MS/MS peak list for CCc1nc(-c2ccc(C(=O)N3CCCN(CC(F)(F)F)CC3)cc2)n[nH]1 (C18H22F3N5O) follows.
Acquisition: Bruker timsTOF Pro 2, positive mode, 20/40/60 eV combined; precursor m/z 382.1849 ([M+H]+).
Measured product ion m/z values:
tall (30-100%) at m/z 172.0875, 200.0825.
medium (5-30%) at m/z 117.0452, 382.1858.
short (0-5%) at m/z 90.0341.
Collision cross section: 191.3
